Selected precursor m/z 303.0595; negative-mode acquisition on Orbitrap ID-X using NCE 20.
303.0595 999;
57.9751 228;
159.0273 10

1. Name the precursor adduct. [M-H]-
2. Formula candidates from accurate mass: C18H12N2OS (-0.8 ppm), C11H9FN8S (+4.2 ppm), C15H13FN2O2S (-4.6 ppm); 34 CHNOPSFCl formulas within 5 ppm
3. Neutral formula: C18H12N2OS
4. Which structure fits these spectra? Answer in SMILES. c1ccc2c(-n3c(S)nc4ccccc4c3=O)cccc2c1
5. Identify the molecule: 2-mercapto-3-(1-naphthyl)quinazolin-4(3H)-one
